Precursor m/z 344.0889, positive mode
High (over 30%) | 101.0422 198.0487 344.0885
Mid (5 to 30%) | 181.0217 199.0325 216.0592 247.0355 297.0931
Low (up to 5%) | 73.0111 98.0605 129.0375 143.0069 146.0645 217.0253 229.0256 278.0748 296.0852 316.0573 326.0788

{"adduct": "[M+H]+", "neutral_mass": "343.0809", "formula": "C16H19ClFNO2S", "neutral_losses": "C2H4 (ethylene) to 316.0573, CH4S (methanethiol) to 296.0852", "smiles": "CSC1(C(=O)NC2CCOC2c2ccc(Cl)c(F)c2)CCC1", "instrument": "Bruker timsTOF Pro 2", "collision_energy": "20 eV", "ccs": "178.0"}
